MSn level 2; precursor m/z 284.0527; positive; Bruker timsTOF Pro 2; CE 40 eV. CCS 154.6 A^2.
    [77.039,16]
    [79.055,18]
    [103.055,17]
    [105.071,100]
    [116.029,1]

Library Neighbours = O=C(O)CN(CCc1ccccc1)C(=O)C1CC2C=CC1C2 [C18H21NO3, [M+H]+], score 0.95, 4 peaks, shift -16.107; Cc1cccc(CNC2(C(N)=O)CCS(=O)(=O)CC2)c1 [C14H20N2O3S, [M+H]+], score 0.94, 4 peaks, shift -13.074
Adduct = [M+H]+
Formula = C11H13N3O2S2
Precursor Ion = C11H14N3O2S2+
Diagnostic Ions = 77.039 = phenyl
Rdbe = 7
Smiles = n1nc(NS(=O)(=O)CCc2ccccc2)sc1C
